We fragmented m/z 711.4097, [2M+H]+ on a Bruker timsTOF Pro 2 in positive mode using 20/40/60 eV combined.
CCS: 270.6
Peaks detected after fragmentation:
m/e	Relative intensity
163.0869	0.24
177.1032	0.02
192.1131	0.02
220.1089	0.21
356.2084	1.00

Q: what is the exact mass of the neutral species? 355.2008. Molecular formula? C19H25N5O2. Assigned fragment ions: 356.2084 C19H26N5O2+; 220.1089 C11H14N3O2+; 163.0869 C9H11N2O+. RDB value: 10. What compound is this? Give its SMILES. Cc1nnc(C23CCCC2CN(C(=O)c2c4c(nn2C)CCCC4)C3)o1.
